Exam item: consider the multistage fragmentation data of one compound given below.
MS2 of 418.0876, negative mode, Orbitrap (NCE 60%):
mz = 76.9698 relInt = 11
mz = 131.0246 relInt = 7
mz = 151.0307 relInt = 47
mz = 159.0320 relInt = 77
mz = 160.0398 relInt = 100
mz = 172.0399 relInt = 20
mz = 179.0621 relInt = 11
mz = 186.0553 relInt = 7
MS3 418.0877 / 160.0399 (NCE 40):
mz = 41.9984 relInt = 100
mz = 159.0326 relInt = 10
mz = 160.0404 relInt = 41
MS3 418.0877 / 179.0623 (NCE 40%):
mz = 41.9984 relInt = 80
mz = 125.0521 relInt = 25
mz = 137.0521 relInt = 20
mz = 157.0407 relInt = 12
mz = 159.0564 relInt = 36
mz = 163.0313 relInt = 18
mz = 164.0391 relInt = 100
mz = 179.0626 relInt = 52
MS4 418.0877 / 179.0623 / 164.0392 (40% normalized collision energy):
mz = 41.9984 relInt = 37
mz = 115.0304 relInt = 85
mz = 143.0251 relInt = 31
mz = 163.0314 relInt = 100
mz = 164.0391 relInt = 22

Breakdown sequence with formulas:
C19H17FN3O5S-, minus C10H9NO4S gives C9H8FN2O-, minus CH3 gives C8H5FN2O-
- Ionized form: [M-H]-
- Best-fit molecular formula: C19H18FN3O5S
- Proposed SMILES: Cc1ccc2c(c1)C(=O)N(C(C)C(=O)Nc1ccc(F)c(NS(C)(=O)=O)c1)C2=O
